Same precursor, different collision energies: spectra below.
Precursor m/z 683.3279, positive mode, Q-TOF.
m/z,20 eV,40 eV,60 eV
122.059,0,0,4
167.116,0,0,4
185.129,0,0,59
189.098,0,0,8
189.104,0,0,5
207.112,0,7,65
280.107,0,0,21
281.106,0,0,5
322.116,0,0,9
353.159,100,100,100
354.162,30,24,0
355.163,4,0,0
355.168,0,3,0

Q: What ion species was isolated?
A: [2M+Na]+
Q: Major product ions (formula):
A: 353.159 C17H22N4NaO3+, 280.107 C14H15N3NaO2+, 185.129 C9H17N2O2+
Q: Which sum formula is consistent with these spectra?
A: C17H22N4O3
Q: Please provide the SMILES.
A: CNC(=O)CC1(O)CCCN(Cc2nc(-c3ccccc3)no2)C1
Q: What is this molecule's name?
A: 2-{3-hydroxy-1-[(3-phenyl-1,2,4-oxadiazol-5-yl)methyl]piperidin-3-yl}-N-methylacetamide
